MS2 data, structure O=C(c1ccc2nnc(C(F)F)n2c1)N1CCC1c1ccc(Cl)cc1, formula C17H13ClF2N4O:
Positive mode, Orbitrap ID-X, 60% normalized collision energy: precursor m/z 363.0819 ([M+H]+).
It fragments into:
- +++ (over 30%): 225.0579,198.0470,197.0629,186.0470,170.0520,169.0443,149.0505,120.0439,119.0235,92.0490
- ++ (5 to 30%): 148.0500
